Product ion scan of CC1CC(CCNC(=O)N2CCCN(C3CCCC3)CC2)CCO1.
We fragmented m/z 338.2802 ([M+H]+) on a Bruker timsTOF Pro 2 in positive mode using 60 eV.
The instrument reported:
mz,intensity,formula
169.1705,61,C10H21N2+
167.1547,12,C10H19N2+
167.1181,6,C9H15N2O+
141.1391,16,C8H17N2+
126.1280,12,C8H16N+
124.1123,10,C8H14N+
112.1126,9,C7H14N+
101.1076,100,C5H13N2+
99.0917,10,C5H11N2+
99.0555,25,C4H7N2O+
98.0967,10,C6H12N+
98.0846,3,C5H10N2+
84.0810,29,C5H10N+
73.0763,25,C3H9N2+
69.0700,18,C5H9+
67.0543,4,C5H7+
